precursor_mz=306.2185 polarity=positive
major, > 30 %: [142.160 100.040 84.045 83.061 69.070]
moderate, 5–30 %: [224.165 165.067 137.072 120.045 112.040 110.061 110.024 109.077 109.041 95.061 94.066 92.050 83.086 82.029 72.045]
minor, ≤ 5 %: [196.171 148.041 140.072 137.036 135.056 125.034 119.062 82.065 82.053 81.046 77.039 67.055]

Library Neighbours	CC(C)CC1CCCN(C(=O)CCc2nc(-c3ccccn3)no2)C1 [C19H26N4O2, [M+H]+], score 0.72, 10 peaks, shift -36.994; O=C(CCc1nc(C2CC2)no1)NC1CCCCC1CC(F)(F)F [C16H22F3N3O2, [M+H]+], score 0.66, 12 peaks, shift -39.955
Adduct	[M+H]+
Formula	C17H27N3O2
Fragments	142.160 C9H20N+; 137.072 C7H9N2O+; 109.077 C6H9N2+; 109.041 C5H5N2O+; 84.045 C4H6NO+; 83.086 C6H11+; 83.061 C4H7N2+; 69.070 C5H9+
Groups	amide; piperidine
Smiles	CC(C)CC1CCCCN1C(=O)CCc1nc(C2CC2)no1
Instrument	Bruker timsTOF Pro 2
Collision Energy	40 eV
Ccs	178.6
